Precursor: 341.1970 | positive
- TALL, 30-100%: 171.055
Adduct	[M+H]+
Candidate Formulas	C19H24N4O2 (-0.6 ppm), C16H28ClF3N2 (+1.2 ppm), C14H27F3N4S (-3.3 ppm), C16H30F2O3S (+4.0 ppm); 18 CHNOPSFCl formulas within 5 ppm
Formula	C19H24N4O2
Fragments	171.055 C10H7N2O+
Rdbe	10
Groups	amide, benzene ring, piperazine, pyrazole
Smiles	CC(C)(C)C(=O)N1CCN(C(=O)c2ccccc2-n2cccn2)CC1
Instrument	Orbitrap ID-X
Collision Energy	NCE 30
